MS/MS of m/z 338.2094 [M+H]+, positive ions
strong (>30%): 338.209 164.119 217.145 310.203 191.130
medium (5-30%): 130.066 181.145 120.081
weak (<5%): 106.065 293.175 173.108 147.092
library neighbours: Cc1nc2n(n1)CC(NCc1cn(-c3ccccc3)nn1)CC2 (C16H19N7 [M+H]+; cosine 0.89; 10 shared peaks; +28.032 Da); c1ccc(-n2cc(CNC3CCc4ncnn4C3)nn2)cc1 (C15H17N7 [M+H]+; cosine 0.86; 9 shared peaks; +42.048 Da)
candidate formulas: C20H26F3N (+1.2 ppm), C18H23N7 (+1.9 ppm), C12H28ClN7O2 (+8.4 ppm), C17H30F3NS (-8.8 ppm); 26 CHNOPSFCl formulas within 10 ppm
formula: C18H23N7
groups: secondary amine; benzene ring
smiles: CC(C)c1nc2n(n1)CC(NCc1cn(-c3ccccc3)nn1)CC2
instrument: Bruker timsTOF Pro 2
collision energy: 20 eV
ccs: 180.2
